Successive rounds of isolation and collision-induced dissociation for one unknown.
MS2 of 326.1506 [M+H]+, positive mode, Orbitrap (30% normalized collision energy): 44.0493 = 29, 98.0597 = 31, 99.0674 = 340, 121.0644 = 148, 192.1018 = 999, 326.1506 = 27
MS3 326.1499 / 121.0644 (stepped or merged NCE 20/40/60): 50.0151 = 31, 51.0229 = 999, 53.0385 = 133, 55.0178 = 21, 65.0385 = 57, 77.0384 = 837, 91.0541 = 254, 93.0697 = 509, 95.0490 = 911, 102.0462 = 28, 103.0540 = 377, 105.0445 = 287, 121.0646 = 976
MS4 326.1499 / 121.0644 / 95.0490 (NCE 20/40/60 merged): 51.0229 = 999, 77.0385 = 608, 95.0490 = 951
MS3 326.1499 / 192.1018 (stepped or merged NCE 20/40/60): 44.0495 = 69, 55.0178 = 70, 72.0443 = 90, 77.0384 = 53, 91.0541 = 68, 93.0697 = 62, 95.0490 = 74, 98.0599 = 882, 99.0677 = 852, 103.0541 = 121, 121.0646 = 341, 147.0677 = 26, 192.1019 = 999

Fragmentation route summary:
C18H20N3O3+, minus C10H11N3O2 gives C8H9O+, minus C2H2 gives C6H7O+
C18H20N3O3+, minus C7H6N2O gives C11H14NO2+
{"formula": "C18H19N3O3", "smiles": "c1ccccc1OC(C)C(=O)NCCn1cc(-c2ccoc2)cn1"}
